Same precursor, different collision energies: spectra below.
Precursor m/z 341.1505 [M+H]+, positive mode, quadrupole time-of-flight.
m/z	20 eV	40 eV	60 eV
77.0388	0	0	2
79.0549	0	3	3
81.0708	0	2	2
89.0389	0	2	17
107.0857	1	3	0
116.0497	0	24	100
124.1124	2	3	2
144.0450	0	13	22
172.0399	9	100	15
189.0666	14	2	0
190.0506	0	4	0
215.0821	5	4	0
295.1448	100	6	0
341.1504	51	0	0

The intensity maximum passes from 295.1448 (C18H19N2O2+) at low energy to 116.0497 (C8H6N+) at high energy.
Molecular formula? C19H20N2O4
Which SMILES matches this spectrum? O=C(O)C1CC2CCCCC2N1C(=O)c1coc(-c2ccccc2)n1
